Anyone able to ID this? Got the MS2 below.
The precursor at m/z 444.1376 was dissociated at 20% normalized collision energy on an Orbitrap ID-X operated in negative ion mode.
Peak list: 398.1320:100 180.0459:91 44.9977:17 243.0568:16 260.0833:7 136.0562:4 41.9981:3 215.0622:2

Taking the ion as [M+HCOO]-, the neutral mass is 444.1376 - 44.9982 = 399.1394 Da.
Candidate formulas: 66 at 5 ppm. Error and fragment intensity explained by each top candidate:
C21H19F2N3O3 -0.1 ppm, 100%
C17H18FN9S +1.0 ppm, 100%
C9H19F6N9S +1.4 ppm, 100%
C24H18FN3O2 +2.7 ppm, 100%
Equally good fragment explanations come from C21H19F2N3O3 and C17H18FN9S. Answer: C21H19F2N3O3, with -0.1 ppm error and RDBE 13.
Formulas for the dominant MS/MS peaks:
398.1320 C21H18F2N3O3-, loss of formic acid from the adduct (CH2O2)
180.0459 C12H6NO-, loss of C10H14F2N2O4
136.0562 C8H7FN-, loss of C14H13FN2O5
41.9981 CNO-, loss of C21H20F2N2O4; cyanate
These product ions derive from O=C(NCc1ccc(Oc2cccnc2)c(F)c1)NCC(O)c1ccc(F)cc1, molecular formula C21H19F2N3O3.
